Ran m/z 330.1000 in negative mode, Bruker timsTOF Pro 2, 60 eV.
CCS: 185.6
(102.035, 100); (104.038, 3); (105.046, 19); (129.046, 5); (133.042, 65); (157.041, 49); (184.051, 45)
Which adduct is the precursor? [M-H]-
Formulas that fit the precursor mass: C18H13N5O2 (+1.1 ppm), C10H14F5N5O2 (+1.5 ppm), C8H19F2N7OS2 (+3.7 ppm), C13H19FN3O4P (-7.4 ppm), C15H23ClNO3P (-9.5 ppm); 59 CHNOPSFCl formulas within 10 ppm
Which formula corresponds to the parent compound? C18H13N5O2
Fragment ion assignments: 184.051 C10H6N3O-, 129.046 C8H5N2-, 102.035 C7H4N-
Inferred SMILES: N#Cc1cccc(C(=O)Nc2ccc(-n3ccc(C(N)=O)n3)cc2)c1
Substance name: 1-[4-(3-cyanobenzamido)phenyl]-1H-pyrazole-3-carboxamide
